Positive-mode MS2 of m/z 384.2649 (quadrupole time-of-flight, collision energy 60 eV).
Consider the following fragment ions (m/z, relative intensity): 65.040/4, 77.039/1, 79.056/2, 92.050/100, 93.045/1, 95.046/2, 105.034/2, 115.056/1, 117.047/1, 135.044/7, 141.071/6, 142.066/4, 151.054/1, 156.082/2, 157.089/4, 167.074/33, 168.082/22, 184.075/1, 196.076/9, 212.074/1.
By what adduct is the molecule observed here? [M+H]+
Candidate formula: C23H33N3O2
Annotation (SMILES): COc1cc(CNC2CC(C)(C)NC(C)(C)C2)ccc1OCc1ccncc1
